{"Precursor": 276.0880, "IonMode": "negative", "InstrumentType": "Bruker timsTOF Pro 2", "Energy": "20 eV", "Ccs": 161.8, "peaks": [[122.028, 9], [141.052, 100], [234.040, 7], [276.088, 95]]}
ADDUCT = [M-H]-
NEUTRAL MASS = 277.0948
CANDIDATE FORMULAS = C12H17F2NO2S (+1.7 ppm), C11H16FNO6 (-3.2 ppm), C9H16ClN5O3 (+4.0 ppm), C8H16N5O4P (+4.6 ppm), C12H14F3NO3 (+9.7 ppm); 22 CHNOPSFCl formulas within 10 ppm
FORMULA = C12H17F2NO2S
FRAGMENTS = 234.040 C9H10F2NO2S-; 141.052 C8H7F2-; 122.028 C3H8NO2S-
GROUPS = sulfonamide; benzene ring; aryl fluoride
SMILES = CCCS(=O)(=O)NCC(C)c1ccc(F)c(F)c1
